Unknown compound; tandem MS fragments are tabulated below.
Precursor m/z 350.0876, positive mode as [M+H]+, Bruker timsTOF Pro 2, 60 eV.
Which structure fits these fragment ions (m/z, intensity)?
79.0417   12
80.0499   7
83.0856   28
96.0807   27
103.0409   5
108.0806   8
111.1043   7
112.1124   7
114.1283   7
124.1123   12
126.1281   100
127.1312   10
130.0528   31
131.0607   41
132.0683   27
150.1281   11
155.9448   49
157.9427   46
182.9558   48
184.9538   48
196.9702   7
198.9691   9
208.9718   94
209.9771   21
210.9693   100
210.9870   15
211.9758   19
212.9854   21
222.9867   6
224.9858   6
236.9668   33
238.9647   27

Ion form [M+H]+; neutral M computed as 350.0876 - 1.0073 = 349.0803.
Elemental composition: C16H20BrN3O, +3.9 ppm, RDBE 8.
MS2 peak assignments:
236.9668 C9H6BrN2O+, loss of C7H15N
208.9718 C8H6BrN2+, loss of C8H15NO
131.0607 C8H7N2+, loss of C8H14BrNO
130.0528 C8H6N2+, loss of C8H15BrNO
126.1281 C8H16N+, loss of C8H5BrN2O
Match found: C16H20BrN3O / CC1CC(C)CN(Cc2cc(=O)n3cc(Br)ccc3n2)C1
